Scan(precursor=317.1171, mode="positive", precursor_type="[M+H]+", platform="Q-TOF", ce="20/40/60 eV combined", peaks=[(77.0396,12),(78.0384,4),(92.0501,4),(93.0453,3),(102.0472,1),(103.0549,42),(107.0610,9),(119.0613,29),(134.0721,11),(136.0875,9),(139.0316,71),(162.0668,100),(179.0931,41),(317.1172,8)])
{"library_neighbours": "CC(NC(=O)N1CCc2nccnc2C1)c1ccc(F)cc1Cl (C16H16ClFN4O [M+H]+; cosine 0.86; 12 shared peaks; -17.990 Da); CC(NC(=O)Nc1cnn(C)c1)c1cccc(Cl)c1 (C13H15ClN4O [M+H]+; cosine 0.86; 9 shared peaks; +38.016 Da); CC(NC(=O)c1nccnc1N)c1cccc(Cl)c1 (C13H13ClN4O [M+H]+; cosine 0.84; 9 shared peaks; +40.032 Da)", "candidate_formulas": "C16H17ClN4O (+2.3 ppm), C11H22FO7P (+3.5 ppm), C10H18F2N2O7 (+5.1 ppm), C13H27Cl2O2P (-8.7 ppm); 61 CHNOPSFCl formulas within 10 ppm", "formula": "C16H17ClN4O", "fragments": "179.0931 C8H11N4O+, 162.0668 C8H8N3O+, 139.0316 C8H8Cl+, 119.0613 C7H7N2+, 103.0549 C8H7+", "groups": "urea, benzene ring, aryl chloride", "smiles": "CC(NC(=O)N1CCc2nccnc2C1)c1cccc(Cl)c1"}
